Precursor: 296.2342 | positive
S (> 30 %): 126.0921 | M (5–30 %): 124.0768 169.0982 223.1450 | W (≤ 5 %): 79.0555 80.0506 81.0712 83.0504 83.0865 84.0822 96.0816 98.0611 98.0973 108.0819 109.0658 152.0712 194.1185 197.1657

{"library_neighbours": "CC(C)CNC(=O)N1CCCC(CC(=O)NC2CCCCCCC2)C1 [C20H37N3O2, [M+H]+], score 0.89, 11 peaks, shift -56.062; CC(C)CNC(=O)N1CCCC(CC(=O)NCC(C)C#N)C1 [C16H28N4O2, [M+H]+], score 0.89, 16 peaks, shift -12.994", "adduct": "[M+H]+", "formula": "C16H29N3O2", "precursor_ion": "C16H30N3O2+", "fragments": "223.1450 C12H19N2O2+, 169.0982 C8H13N2O2+, 126.0921 C7H12NO+, 124.0768 C7H10NO+, 109.0658 C7H9O+", "smiles": "CC(C)CNC(=O)N1CCCC(CC(=O)NCC2CC2)C1", "name": "3-{[(cyclopropylmethyl)carbamoyl]methyl}-N-(2-methylpropyl)piperidine-1-carboxamide", "instrument": "Bruker timsTOF Pro 2", "collision_energy": "40 eV", "ccs": "178.6"}
